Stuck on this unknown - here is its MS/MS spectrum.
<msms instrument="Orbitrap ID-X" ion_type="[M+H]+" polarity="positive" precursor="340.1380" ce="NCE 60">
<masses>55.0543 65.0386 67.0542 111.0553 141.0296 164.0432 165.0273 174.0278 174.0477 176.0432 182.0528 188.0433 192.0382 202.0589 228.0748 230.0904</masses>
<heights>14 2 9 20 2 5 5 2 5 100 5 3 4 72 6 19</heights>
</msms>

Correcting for [M+H]+, the parent compound comes out at 340.1380 - 1.0073 = 339.1307 Da.
Mass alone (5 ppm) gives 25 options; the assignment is C15H16F3N5O, error +0.1 ppm, RDBE 9.
Given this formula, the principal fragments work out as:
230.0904 C10H11F3N3+, loss of C5H6N2O
228.0748 C10H9F3N3+, loss of C5H8N2O
202.0589 C8H7F3N3+, loss of C7H10N2O
176.0432 C6H5F3N3+, loss of C9H12N2O
111.0553 C5H7N2O+, loss of C10H10F3N3
67.0542 C5H7+, loss of C10H10F3N5O
55.0543 C4H7+, loss of C11H10F3N5O
Matched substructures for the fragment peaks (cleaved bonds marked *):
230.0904 *C1CCN(c2nccc(C(F)(F)F)n2)CC1
228.0748 *C1CCN(c2nccc(C(F)(F)F)n2)CC1
111.0553 *Oc1ncc(C)cn1
The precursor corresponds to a C15H16F3N5O species with structure Cc1cnc(OC2CCN(c3nccc(C(F)(F)F)n3)CC2)nc1.
